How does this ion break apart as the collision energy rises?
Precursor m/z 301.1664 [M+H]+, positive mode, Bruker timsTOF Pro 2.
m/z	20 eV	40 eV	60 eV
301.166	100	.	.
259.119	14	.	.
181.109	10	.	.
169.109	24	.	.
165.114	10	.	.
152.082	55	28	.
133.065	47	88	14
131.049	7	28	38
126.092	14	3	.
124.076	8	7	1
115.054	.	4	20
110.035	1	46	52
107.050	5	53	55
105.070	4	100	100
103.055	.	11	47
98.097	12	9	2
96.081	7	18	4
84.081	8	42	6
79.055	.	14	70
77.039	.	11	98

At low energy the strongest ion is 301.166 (C16H21N4O2+), but at high energy 105.070 (C8H9+) outgrows it.
FORMULA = C16H20N4O2
SMILES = Cc1c(C(=O)NCC2Cc3ccccc3O2)nnn1C(C)C
